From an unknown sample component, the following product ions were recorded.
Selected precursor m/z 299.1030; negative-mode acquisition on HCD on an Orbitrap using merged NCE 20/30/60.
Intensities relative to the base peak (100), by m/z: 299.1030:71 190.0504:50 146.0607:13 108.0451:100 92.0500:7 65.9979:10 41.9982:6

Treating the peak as [M-H]- leaves a neutral of 299.1030 + 1.0073 = 300.1103 Da.
Tolerance 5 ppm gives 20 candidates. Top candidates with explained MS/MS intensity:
C10H17N6O3P +1.0 ppm, 94%
C14H18F2N2OS -1.7 ppm, 94%
C16H16N2O4 -2.4 ppm, 94%
C9H13FN8O3 +2.7 ppm, 94%
Rather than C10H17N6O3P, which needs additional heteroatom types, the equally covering C16H16N2O4 is selected (-2.4 ppm, RDBE 10).
Consistent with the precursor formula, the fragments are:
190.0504 C10H8NO3-, loss of C6H7NO
146.0607 C9H8NO-, loss of C7H7NO3
108.0451 C6H6NO-, loss of C10H9NO3
92.0500 C6H6N-, loss of C10H9NO4
65.9979 C3NO-, loss of C13H15NO3
41.9982 CNO-, loss of C15H15NO3; cyanate
Possible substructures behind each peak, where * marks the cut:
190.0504 *C(=O)Nc1ccc(CCC(=O)O)cc1
108.0451 *c1cc(C2CC2)on1
92.0500 *Nc1ccc(*)cc1
65.9979 *c1cc(*)on1
The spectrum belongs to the C16H16N2O4 compound O=C(O)CCc1ccc(NC(=O)c2cc(C3CC3)on2)cc1.
